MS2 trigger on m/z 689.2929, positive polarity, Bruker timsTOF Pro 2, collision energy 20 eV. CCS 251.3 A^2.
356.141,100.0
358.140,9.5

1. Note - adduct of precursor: [2M+Na]+
2. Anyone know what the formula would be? C17H23N3O2S
